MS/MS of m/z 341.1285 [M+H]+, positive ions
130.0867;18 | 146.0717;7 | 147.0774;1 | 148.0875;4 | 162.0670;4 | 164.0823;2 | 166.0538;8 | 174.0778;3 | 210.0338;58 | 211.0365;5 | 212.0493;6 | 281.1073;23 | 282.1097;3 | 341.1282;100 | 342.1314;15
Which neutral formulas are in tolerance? C14H20N4O4S (+2.1 ppm), C19H17FN2O3 (-3.2 ppm), C9H21ClN8O2S (+4.6 ppm), C13H19F3N2O5 (-9.9 ppm); 72 CHNOPSFCl formulas within 10 ppm. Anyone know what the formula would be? C14H20N4O4S. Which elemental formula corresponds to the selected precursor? C14H21N4O4S+. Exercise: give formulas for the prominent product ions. 281.1073 C12H17N4O2S+; 210.0338 C8H8N3O2S+; 130.0867 C6H12NO2+. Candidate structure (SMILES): CCCN(CC(=O)OC)S(=O)(=O)c1cnc2c(c1)c(C)nn2C. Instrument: Bruker timsTOF Pro 2. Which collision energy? 20 eV. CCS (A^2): 177.6.
